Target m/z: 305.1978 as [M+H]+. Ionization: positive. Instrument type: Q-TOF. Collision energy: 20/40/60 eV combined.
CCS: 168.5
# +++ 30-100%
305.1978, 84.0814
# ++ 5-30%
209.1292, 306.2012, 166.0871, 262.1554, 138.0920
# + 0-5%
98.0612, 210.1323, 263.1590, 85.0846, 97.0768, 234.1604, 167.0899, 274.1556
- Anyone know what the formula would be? C16H24N4O2
- SMILES: Cc1cc(C)n(C2CCCN(C(=O)C3CC(=O)N(C)C3)C2)n1
